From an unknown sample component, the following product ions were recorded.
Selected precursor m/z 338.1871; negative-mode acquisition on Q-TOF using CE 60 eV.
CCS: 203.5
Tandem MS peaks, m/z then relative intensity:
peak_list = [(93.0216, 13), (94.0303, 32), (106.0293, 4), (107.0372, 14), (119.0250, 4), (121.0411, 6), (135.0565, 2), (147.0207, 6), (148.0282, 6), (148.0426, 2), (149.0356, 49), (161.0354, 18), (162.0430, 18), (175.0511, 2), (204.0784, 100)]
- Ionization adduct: [M-H]-
- Fragment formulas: 204.0784 C10H10N3O2-, 162.0430 C8H6N2O2-, 161.0354 C8H5N2O2-, 149.0356 C7H5N2O2-, 147.0207 C7H3N2O2-, 107.0372 C6H5NO-, 94.0303 C5H4NO-, 93.0216 C5H3NO-
- Fragment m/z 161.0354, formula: C8H5N2O2-
- Neutral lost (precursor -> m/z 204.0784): C10H14
- Formula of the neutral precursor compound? C20H25N3O2
- What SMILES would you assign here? CC(C)c1ccc(CN2CCN(C(=O)c3cc[nH]c(=O)c3)CC2)cc1
